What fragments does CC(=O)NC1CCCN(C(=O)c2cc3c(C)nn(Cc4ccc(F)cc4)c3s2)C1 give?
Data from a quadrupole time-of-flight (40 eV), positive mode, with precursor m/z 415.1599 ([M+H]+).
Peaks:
275.049:3
273.049:35 "C14H10FN2OS+"
169.098:13 "C8H13N2O2+"
165.012:5
127.087:9 "C6H11N2O+"
126.092:2 "C7H12NO+"
109.045:100 "C7H6F+"
84.081:4 "C5H10N+"
83.029:3
CCS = 202.2
